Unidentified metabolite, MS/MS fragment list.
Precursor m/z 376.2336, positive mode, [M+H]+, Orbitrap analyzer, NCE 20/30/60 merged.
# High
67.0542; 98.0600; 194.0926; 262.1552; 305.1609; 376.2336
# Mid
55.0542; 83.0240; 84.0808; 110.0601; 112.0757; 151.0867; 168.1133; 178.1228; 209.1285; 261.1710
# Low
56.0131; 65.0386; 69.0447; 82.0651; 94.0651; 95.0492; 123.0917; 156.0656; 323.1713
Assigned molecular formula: C19H29N5O3
Output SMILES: Cc1noc(C2CCN(C(=O)C3CCN(C(=O)N4CCCC4)CC3)CC2)n1
